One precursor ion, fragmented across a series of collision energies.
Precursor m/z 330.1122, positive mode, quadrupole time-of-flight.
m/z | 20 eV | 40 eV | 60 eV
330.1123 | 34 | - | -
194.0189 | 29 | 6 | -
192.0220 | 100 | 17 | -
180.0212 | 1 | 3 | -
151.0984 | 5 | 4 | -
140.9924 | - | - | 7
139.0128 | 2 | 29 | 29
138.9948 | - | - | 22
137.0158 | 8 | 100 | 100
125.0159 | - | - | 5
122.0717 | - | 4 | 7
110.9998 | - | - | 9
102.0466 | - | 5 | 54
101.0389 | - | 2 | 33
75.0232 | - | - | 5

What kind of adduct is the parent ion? [M+H]+. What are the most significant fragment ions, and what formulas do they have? 192.0220 C10H7ClNO+. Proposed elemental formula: C16H16ClN5O. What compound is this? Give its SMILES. Clc1ccc(-c2cnc(CNC3CCc4ncnn4C3)o2)cc1.
